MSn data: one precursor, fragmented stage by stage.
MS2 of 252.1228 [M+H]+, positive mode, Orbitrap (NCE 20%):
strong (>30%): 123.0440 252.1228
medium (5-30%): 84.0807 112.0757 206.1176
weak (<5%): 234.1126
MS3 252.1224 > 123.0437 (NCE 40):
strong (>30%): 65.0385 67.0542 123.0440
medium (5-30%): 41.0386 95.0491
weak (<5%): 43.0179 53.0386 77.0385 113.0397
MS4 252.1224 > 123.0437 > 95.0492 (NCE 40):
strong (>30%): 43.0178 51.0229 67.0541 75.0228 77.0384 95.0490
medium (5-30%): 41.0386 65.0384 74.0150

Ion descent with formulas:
C13H18NO4+ -(C6H11NO2)-> C7H7O2+ -(CO)-> C6H7O+
Q: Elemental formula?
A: C13H17NO4
Q: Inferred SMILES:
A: Cc1cc(C)c(C(=O)N2CCC(C)(C(=O)O)C2)o1
